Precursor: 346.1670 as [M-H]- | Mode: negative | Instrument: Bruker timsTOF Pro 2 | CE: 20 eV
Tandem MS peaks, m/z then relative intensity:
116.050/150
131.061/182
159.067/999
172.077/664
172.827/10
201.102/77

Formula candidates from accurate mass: C20H21N5O (-1.0 ppm), C10H27F2N7S2 (+1.5 ppm), C14H26ClF4N3 (-2.5 ppm), C12H22FN7O4 (+7.3 ppm), C9H27Cl2N9O (+7.8 ppm); 37 CHNOPSFCl formulas within 10 ppm. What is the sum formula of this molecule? C20H21N5O. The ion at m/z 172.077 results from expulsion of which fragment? C9H10N4. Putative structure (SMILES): Cc1ccc(-c2nnn(CC(=O)NC3CC3c3ccccc3C)n2)cc1.
